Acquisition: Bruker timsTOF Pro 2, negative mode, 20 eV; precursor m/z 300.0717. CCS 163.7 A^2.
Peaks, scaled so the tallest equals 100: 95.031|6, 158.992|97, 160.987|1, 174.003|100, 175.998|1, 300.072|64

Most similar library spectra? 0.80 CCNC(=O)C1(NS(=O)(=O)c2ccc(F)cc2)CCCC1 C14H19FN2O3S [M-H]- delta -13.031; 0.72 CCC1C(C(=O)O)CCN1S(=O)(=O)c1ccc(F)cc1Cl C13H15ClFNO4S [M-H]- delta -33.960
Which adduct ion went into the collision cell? [M-H]-
Mass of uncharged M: 301.0784
What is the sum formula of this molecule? C13H16FNO4S
Structural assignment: O=C(O)C1(NS(=O)(=O)c2cccc(F)c2)CCCCC1
